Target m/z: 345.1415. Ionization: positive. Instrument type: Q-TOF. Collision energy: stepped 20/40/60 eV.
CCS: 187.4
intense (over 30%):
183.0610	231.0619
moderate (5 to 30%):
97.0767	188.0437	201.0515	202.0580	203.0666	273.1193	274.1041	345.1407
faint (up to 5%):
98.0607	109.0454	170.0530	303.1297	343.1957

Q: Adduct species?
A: [M+H]+
Q: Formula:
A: C19H18F2N2O2
Q: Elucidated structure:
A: Cc1cc(F)ccc1-c1ccc(C(=O)N2CCNC(=O)CC2)cc1F
